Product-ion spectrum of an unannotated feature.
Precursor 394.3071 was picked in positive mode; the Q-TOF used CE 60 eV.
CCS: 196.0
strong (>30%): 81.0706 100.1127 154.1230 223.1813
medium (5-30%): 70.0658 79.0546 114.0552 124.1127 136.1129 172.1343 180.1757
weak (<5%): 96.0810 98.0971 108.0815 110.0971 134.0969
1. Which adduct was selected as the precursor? [M+H]+
2. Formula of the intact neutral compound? C22H39N3O3
3. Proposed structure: CC1CCN(C2CCC(NC(=O)N3CCCC3C3COCCC3O)CC2)CC1
